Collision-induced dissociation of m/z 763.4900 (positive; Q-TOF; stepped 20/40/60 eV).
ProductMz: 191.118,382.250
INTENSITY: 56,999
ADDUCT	[2M+H]+
FORMULA	C23H31N3O2
FRAGMENTS	382.250 C23H32N3O2+, 191.118 C11H15N2O+
NAME	(1-{6-[ethyl(propyl)amino]pyridine-3-carbonyl}-3-phenylpiperidin-3-yl)methanol
SMILES	CCCN(CC)c1ccc(C(=O)N2CCCC(CO)(c3ccccc3)C2)cn1
